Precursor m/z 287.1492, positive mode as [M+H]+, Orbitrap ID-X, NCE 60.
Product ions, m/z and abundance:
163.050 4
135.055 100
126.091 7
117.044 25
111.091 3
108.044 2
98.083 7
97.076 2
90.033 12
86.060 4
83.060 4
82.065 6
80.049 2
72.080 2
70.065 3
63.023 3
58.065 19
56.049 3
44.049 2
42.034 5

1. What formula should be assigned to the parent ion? C15H19N4O2+
2. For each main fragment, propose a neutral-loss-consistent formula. 135.055 C7H7N2O+; 117.044 C7H5N2+; 58.065 C3H8N+
3. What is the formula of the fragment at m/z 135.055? C7H7N2O+
4. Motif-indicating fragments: 70.065 = pyrrolinium (proline/pyrrolidine immonium)
5. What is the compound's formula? C15H18N4O2
6. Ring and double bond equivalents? 9
7. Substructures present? amide, tertiary amine, nitrile, pyridine, morpholine, pyrrolidine
8. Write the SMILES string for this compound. Cc1nc(C(=O)N2CC3OCCN(C)C3C2)ccc1C#N
